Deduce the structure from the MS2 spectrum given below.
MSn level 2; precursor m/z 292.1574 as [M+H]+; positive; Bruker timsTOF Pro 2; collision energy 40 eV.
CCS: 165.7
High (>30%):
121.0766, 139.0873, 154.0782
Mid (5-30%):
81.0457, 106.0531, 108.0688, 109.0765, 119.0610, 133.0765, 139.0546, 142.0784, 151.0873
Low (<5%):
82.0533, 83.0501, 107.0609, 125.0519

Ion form [M+H]+; neutral M computed as 292.1574 - 1.0073 = 291.1501.
Mass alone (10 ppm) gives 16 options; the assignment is C14H18FN5O, error +2.0 ppm, RDBE 8.
The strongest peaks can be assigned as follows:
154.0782 C7H9FN3+, loss of C7H10N2O
151.0873 C8H11N2O+, loss of C6H8FN3
142.0784 C6H9FN3+, loss of C8H10N2O
139.0873 C7H11N2O+, loss of C7H8FN3
133.0765 C8H9N2+, loss of C6H10FN3O
125.0519 C6H6FN2+, loss of C8H13N3O
109.0765 C6H9N2+, loss of C8H10FN3O
107.0609 C6H7N2+, loss of C8H12FN3O
82.0533 C4H6N2+, loss of C10H13FN3O
We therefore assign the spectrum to c1(C2OCCC2CNc2ncnc(CC)c2F)ncc[nH]1, a compound of formula C14H18FN5O.
